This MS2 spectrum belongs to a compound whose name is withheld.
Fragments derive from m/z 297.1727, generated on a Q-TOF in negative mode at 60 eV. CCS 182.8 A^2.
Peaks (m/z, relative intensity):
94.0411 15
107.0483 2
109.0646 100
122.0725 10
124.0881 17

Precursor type [M-H]-; M(neutral) = 297.1727 + 1.0073 = 298.1800 Da.
With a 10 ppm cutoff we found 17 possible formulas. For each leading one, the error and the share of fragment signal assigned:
C14H23FN4O2 -1.8 ppm, 100%
C17H22N4O +2.1 ppm, 100%
C15H27N2O2P -3.5 ppm, 100%
C16H26O5 +6.5 ppm, 100%
C10H19FN10 +7.2 ppm, 100%
No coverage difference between C17H22N4O and C16H26O5 was observed; formula = C17H22N4O (+2.1 ppm, RDBE 9).
How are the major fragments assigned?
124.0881 C6H10N3-, loss of C11H11NO
122.0725 C6H8N3-, loss of C11H13NO
94.0411 C4H4N3-, loss of C13H17NO
Annotation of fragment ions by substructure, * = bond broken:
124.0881 *Nc1cc(CC)nn1C
122.0725 *Nc1cc(CC)nn1C
94.0411 *Nc1cc(*)nn1C
Best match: c1c(CC)nn(C)c1NC(=O)NC1(C)Cc2ccccc2C1 [C17H22N4O]
